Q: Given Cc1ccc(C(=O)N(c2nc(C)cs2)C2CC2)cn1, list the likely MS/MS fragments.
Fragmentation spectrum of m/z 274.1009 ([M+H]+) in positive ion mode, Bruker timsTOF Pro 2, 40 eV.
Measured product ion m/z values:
DOMINANT (>30%): 92.0502 120.0450. INTERMEDIATE (5-30%): 135.0555 207.0593. MINOR (<5%): 65.0392 117.0578 119.0607 138.0378 145.0764 162.0373 189.0483 217.0430.
CCS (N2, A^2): 161.8
